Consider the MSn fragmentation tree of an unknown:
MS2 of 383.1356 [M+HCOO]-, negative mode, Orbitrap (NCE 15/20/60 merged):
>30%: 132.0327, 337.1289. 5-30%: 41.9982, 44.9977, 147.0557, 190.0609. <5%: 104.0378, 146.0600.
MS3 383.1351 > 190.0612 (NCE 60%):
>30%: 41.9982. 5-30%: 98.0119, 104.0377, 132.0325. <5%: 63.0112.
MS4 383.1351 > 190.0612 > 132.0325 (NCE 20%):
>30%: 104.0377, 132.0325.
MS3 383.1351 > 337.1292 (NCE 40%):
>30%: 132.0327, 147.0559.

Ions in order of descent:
C19H19N4O5- -(C10H11NO3)-> C9H8N3O2- -(C2H4NO)-> C7H4N2O-
C19H19N4O5- -(CH2O2)-> C18H17N4O3-
- Identify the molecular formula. C18H18N4O3
- Structure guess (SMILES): COc1ccn2ncc(C(=O)NC(Cc3ccccc3)C(N)=O)c2c1
